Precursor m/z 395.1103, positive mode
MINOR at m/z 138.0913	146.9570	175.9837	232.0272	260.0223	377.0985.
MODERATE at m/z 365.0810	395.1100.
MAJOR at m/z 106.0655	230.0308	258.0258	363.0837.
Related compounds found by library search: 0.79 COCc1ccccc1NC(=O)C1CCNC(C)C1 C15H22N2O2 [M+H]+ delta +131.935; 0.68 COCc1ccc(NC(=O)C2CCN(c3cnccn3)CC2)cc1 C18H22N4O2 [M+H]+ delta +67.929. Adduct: [M+H]+. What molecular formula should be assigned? C18H22N2O4S2. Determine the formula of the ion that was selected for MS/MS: C18H23N2O4S2+. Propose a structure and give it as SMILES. c1(NC(=O)C2CCCN(S(=O)(=O)c3cccs3)C2)ccc(COC)cc1. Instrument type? Bruker timsTOF Pro 2. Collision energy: 20 eV. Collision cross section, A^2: 192.3.
